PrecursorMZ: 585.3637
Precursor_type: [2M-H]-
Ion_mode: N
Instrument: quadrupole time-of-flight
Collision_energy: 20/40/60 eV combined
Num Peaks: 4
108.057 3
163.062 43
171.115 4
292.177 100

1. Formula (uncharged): C14H23N5O2
2. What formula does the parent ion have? C28H45N10O4-
3. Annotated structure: N1(C(=O)NCc2nc(C3CC3)n[nH]2)CCCC(C)(OC)C1
4. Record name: N-[(3-cyclopropyl-1H-1,2,4-triazol-5-yl)methyl]-3-methoxy-3-methylpiperidine-1-carboxamide
